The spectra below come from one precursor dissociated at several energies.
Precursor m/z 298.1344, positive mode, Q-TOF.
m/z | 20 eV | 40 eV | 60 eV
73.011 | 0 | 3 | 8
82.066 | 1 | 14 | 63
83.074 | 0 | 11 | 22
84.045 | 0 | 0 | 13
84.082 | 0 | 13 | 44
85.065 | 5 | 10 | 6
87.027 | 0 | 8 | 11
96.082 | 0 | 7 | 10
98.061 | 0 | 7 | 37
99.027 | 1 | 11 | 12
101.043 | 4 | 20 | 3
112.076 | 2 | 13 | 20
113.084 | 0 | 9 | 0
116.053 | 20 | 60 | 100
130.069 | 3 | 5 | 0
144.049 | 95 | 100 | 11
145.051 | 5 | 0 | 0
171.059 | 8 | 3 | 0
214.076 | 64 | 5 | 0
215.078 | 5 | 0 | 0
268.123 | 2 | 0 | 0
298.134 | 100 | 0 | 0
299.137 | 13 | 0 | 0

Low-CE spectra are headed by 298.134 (C12H20N5O2S+); high-CE spectra are headed by 116.053 (C5H10NS+).
adduct: [M+H]+
formula: C12H19N5O2S
smiles: O=C1NCCCCC1Sc1nnnn1C1CCOCC1
